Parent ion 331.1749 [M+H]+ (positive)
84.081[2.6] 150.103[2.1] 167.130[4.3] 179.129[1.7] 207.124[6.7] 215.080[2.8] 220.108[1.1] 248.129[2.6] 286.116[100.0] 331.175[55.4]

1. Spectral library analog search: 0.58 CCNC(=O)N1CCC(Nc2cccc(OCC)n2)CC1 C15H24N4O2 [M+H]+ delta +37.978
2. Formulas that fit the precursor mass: C15H21F3N4O (+2.7 ppm), C9H23FN6O6 (+4.0 ppm), C14H23FN4O4 (-8.2 ppm); 41 CHNOPSFCl formulas within 10 ppm
3. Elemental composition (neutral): C15H21F3N4O
4. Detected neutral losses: C2H7N (dimethylamine or ethylamine) to 286.116
5. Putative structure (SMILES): Cc1cc(C(F)(F)F)cc(N2CCN(CCN(C)C)C(=O)C2)n1
6. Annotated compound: 1-[2-(dimethylamino)ethyl]-4-[6-methyl-4-(trifluoromethyl)pyridin-2-yl]piperazin-2-one
7. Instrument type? Bruker timsTOF Pro 2
8. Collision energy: 20 eV
9. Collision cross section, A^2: 179.5
